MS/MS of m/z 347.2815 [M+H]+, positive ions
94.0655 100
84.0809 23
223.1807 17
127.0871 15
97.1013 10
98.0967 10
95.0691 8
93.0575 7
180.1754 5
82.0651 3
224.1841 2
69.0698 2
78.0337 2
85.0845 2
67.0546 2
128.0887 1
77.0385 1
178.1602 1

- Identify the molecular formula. C20H34N4O
- Resolved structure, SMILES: CN(Cc1cccn1C)C(=O)NC1CCN(CC2CCCCC2)CC1
- Instrument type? Bruker timsTOF Pro 2
- Energy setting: 60 eV
- CCS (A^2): 188.8
